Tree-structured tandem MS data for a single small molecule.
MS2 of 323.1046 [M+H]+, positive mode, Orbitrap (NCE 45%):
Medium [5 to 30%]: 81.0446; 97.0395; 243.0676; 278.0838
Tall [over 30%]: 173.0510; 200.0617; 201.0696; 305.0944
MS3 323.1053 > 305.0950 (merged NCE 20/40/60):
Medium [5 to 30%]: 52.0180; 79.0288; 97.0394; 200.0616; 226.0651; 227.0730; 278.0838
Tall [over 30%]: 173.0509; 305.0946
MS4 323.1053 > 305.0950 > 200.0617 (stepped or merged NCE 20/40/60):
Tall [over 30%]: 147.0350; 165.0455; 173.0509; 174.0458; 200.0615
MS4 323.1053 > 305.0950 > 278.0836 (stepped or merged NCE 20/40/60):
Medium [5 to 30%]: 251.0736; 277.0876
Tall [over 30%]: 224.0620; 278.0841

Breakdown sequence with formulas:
C16H12FN6O+ -(H2O)-> C16H10FN6+ -(C5H3N3)-> C11H7FN3+
C16H12FN6O+ -(H2O)-> C16H10FN6+ -(CHN)-> C15H9FN5+
Q: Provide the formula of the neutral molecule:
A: C16H11FN6O
Q: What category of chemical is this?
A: Benzodiazines
Q: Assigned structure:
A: N(NC(=O)c1cnccn1)c1nc2cc(F)ccc2n2cccc12
